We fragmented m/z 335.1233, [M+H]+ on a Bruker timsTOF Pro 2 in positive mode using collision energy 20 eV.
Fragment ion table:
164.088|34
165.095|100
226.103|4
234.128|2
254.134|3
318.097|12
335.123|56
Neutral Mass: 334.1151
Precursor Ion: C17H20FN2O2S+
Fragments: 318.097 C17H17FNO2S+, 254.134 C17H17FN+, 226.103 C15H13FN+, 164.088 C10H11FN+
Neutral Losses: H3N (ammonia) to 318.097
Formula: C17H19FN2O2S
Rdbe: 9
Groups: aniline nitrogen; sulfonamide; benzene ring; aryl fluoride
Smiles: Cc1cc(F)c2c(c1)CCCN2Cc1ccccc1S(N)(=O)=O
